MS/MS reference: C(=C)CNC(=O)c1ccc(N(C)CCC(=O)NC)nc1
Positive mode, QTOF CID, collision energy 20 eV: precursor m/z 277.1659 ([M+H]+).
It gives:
Masse 86.0600 Int. 0.07
Masse 192.1137 Int. 0.27
Masse 204.1139 Int. 1.00
Masse 246.1244 Int. 0.97
Masse 277.1667 Int. 0.19
Collision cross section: 170.0
